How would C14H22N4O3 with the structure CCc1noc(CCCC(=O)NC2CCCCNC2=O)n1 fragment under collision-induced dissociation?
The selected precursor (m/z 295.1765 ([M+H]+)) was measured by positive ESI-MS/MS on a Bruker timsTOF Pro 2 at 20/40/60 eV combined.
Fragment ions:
167.0823 (999, C8H11N2O2+), 84.0808 (209, C5H10N+), 129.1028 (157, C6H13N2O+), 295.1773 (101, C14H23N4O3+), 71.0603 (91, C3H7N2+), 139.0870 (79, C7H11N2O+), 139.0505 (74, C6H7N2O2+), 111.0557 (59, C5H7N2O+), 277.1661 (45, C14H21N4O2+), 96.0447 (34, C5H6NO+), 69.0085 (30, C2HN2O+)
CCS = 168.5
